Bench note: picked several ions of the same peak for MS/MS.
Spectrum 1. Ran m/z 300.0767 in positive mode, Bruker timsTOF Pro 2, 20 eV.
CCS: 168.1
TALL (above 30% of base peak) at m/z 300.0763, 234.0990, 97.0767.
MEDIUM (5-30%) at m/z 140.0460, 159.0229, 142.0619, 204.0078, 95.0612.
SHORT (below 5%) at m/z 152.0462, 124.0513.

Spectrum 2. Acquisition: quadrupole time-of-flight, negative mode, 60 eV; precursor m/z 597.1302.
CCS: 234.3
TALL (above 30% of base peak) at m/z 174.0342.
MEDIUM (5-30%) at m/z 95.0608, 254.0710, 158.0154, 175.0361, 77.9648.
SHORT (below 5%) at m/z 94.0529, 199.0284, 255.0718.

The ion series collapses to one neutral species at 299.0694 from 300.0767 as [M+H]+; 299.0687 from 597.1302 as [2M-H]-.
Predicted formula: C10H13N5O4S. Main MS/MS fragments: from the [2M-H]- precursor, 174.0342 C5H8N3O2S-; 95.0608 C5H7N2-; 77.9648 NO2S-. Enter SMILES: Cc1n[nH]c(C)c1S(=O)(=O)Nc1cc(C(=O)O)n(C)n1.
